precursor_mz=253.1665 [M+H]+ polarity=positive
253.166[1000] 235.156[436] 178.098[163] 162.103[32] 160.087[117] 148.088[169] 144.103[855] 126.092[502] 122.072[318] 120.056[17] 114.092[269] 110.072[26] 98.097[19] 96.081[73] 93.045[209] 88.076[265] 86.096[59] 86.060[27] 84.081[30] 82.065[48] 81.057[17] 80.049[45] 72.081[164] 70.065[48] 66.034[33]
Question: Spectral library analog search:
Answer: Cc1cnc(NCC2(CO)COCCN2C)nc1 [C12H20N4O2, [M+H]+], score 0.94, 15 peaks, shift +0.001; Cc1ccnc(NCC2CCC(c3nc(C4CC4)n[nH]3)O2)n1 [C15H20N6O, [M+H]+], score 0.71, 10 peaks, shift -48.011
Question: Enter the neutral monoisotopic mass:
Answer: 252.1586
Question: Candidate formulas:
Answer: C12H20N4O2 (+2.4 ppm), C10H25N2O3P (-4.2 ppm), C11H24O6 (+7.7 ppm); 6 CHNOPSFCl formulas within 10 ppm
Question: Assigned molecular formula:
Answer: C12H20N4O2
Question: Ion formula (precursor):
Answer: C12H21N4O2+
Question: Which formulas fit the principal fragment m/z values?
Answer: 235.156 C12H19N4O+, 144.103 C7H14NO2+, 126.092 C7H12NO+, 122.072 C6H8N3+, 114.092 C6H12NO+
Question: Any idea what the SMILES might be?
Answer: C1(CO)(CNc2nccc(C)n2)COCCN1C
Question: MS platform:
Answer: Bruker timsTOF Pro 2
Question: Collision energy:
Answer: 20/40/60 eV combined
Question: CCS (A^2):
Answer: 153.9
